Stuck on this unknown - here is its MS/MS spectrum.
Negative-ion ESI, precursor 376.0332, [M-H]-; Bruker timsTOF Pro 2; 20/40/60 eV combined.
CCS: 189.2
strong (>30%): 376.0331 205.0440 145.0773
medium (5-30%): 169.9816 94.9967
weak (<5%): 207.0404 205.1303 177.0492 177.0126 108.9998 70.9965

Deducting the [M-H]- adduct from the precursor gives 376.0332 + 1.0073 = 377.0405 Da.
Elemental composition C17H13ClFN3O2S (+1.0 ppm, RDBE 12), picked from 170 formulas within 10 ppm.
Interpreting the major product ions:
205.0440 C10H9N2OS-, loss of C7H3ClFNO
169.9816 C7H2ClFNO-, loss of C10H10N2OS
These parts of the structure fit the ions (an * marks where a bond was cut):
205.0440 *c1sc2nc3n(c(=O)c2c1C)CCC3
169.9816 *C(=O)Nc1ccc(F)c(Cl)c1
Correct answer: Cc1c(C(=O)Nc2ccc(F)c(Cl)c2)sc2nc3n(c(=O)c12)CCC3 with formula C17H13ClFN3O2S
